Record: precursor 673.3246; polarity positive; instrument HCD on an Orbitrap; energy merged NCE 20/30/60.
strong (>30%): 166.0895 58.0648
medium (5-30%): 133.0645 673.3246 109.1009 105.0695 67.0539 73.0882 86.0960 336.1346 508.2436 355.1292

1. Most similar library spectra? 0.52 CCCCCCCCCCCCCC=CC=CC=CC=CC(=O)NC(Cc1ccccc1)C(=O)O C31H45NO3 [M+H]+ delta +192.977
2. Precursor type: [M+H-H2O]+
3. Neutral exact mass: 690.3299
4. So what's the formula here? C34H50N4O9S
5. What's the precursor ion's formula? C34H49N4O8S+
6. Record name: Dalfopristin
7. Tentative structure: CCN(CC)CCS(=O)(=O)C1CCN2C(=O)c3coc(n3)CC(=O)CC(O)C=C(C)C=CCNC(=O)C=CC(C)C(C(C)C)OC(=O)C12
